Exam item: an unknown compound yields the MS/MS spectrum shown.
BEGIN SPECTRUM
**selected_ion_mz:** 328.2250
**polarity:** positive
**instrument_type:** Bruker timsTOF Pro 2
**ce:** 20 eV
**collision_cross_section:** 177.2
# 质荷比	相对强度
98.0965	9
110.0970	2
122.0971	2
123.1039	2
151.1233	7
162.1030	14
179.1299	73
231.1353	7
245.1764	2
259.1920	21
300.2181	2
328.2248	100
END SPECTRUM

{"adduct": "[M+H]+", "neutral_mass": "327.2171", "formula": "C17H25N7", "rdbe": "9", "groups": "tertiary amine, piperidine", "name": "1-[(4,5-dicyclopropyl-4H-1,2,4-triazol-3-yl)methyl]-2-[(1H-1,2,3-triazol-1-yl)methyl]piperidine", "smiles": "c1cn(CC2CCCCN2Cc2nnc(C3CC3)n2C2CC2)nn1"}
